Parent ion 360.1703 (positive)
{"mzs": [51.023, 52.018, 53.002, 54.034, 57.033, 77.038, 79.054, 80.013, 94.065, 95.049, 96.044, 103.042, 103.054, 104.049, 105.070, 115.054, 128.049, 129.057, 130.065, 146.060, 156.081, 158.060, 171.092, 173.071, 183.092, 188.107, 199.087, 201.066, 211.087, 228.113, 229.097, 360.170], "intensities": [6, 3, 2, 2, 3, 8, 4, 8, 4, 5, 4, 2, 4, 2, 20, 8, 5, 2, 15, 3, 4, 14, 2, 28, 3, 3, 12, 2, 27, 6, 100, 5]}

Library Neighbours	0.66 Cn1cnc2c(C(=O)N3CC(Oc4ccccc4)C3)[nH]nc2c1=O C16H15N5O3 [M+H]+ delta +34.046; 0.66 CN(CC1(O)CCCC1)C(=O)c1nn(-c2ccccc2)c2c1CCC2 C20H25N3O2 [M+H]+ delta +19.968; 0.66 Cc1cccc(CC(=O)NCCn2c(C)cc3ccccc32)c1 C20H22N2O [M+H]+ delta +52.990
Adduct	[M+H]+
Formula	C22H21N3O2
Precursor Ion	C22H22N3O2+
Fragments	211.087 C13H11N2O+, 199.087 C12H11N2O+, 173.071 C10H9N2O+, 158.060 C10H8NO+, 130.065 C9H8N+, 115.054 C9H7+, 105.070 C8H9+, 80.013 C4H2NO+
Diagnostic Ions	77.038 = phenyl
Rdbe	14
Smiles	c1(-c2ccc(=O)n(C3CN(C(=O)Cc4ccccc4C)C3)n2)ccccc1
Instrument	Orbitrap ID-X, MSn scans merged into one pseudo-MS2
Collision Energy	merged NCE 20/30/40/60
